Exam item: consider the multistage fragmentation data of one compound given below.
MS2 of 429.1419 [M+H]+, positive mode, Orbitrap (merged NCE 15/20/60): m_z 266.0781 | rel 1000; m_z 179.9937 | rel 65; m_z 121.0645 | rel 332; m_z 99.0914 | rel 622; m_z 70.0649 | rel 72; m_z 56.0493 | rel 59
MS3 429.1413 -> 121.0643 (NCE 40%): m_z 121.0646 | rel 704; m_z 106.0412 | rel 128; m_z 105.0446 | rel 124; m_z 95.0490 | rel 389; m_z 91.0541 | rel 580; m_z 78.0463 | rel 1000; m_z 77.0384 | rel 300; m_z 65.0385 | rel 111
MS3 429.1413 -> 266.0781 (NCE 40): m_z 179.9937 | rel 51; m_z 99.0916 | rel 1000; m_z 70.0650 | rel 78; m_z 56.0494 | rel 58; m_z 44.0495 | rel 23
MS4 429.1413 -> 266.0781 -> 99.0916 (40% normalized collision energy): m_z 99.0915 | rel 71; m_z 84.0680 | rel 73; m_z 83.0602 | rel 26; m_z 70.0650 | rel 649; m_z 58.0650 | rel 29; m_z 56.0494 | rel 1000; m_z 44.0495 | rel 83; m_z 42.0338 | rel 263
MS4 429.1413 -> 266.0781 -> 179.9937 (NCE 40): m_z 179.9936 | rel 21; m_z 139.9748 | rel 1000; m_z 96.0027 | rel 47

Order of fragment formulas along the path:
C21H25N4O2S2+ -(C13H16N4OS2)-> C8H9O+
C21H25N4O2S2+ -(C9H9NO2)-> C12H16N3S2+ -(C7H5NS2)-> C5H11N2+
C21H25N4O2S2+ -(C9H9NO2)-> C12H16N3S2+ -(C4H10N2)-> C8H6NS2+
- Neutral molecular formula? C21H24N4O2S2
- Suggested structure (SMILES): N(Cc1ccc(OC)cc1)C(=O)N1CCN(Cc2nc(-c3cccs3)cs2)CC1
